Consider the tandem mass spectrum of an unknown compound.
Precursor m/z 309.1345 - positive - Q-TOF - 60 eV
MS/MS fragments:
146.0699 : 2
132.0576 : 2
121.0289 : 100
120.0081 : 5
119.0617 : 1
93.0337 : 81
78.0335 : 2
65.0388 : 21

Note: [M+H]+ assumed; M = 309.1345 - 1.0073 = 308.1272 Da.
formula_candidates=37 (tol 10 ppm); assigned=C17H16N4O2; error=-0.3 ppm; rdbe=12
My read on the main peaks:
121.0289 C7H5O2+, loss of C10H12N4
93.0337 C6H5O+, loss of C11H12N4O
65.0388 C5H5+, loss of C12H12N4O2
Candidate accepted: N#Cc1ccc(N2CCN(C(=O)c3ccc(O)cc3)CC2)cn1, C17H16N4O2.
